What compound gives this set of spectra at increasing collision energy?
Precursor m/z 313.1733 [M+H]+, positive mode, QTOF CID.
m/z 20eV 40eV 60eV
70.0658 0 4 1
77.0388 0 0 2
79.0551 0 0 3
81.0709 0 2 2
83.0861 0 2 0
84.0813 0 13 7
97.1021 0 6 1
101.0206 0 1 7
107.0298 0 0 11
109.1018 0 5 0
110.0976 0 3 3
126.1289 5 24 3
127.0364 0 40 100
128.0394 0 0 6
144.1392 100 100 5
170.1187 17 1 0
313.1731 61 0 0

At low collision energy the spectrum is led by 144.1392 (C8H18NO+); at high energy, 127.0364 (C7H5F2+) takes over.
1. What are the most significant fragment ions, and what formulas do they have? 170.1187 C9H16NO2+, 144.1392 C8H18NO+, 127.0364 C7H5F2+, 126.1289 C8H16N+, 84.0813 C5H10N+
2. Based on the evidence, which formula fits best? C16H22F2N2O2
3. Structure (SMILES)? CC(CO)C1CCN(C(=O)NCc2cc(F)ccc2F)CC1
